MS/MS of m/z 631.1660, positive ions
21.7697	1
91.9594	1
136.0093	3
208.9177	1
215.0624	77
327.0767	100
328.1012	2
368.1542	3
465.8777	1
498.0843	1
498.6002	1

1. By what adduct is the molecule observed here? [2M+Na]+
2. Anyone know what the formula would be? C15H16N2O3S
3. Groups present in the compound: carboxylic acid; amide; benzene ring; thiazole
4. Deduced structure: O=C(O)C1CC1C(=O)NCCCc1nc2ccccc2s1
5. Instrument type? Bruker timsTOF Pro 2
6. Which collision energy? 60 eV
7. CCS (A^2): 224.8
